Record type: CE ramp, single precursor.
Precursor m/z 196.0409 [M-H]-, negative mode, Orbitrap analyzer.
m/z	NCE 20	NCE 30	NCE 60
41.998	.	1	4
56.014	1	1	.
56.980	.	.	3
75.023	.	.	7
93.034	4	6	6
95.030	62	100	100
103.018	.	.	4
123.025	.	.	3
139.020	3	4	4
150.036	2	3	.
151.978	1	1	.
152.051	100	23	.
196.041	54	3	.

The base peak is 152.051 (C8H7FNO-) when the collision energy is low and 95.030 (C6H4F-) when it is high.
State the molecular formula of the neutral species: C9H8FNO3
Canonical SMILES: O=C(O)CNC(=O)c1ccc(F)cc1
Name: p-Fluorohippuric acid
